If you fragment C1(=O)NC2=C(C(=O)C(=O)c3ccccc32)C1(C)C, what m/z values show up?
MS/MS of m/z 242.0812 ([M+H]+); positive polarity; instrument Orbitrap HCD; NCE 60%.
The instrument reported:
strong (>30%): 141.070 158.060 167.073 168.081 169.065 186.092
medium (5-30%): 115.054 128.062 130.029 131.086 143.073 158.097 171.068 196.076 197.084 199.063
